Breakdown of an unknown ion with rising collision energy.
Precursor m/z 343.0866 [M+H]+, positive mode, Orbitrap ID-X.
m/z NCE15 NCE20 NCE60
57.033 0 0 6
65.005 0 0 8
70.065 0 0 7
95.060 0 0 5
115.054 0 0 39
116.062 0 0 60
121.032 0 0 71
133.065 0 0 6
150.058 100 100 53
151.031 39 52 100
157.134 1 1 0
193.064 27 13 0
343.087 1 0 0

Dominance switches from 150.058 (C5H12NO2S+) to 151.031 (C9H8Cl+) across the collision energy range.
Formula:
C15H19ClN2O3S
Molecular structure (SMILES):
O=C(NC1CCc2c(Cl)cccc21)N1CCCS(=O)(=O)CC1
